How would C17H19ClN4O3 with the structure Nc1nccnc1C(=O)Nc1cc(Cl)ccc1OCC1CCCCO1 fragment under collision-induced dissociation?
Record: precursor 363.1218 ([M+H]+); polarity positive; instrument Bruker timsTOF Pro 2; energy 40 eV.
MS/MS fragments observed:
strong (>30%): 94.0408
medium (5-30%): 79.0552 81.0708 112.0517 122.0359 247.0392
weak (<5%): 99.0808
CCS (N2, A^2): 192.2
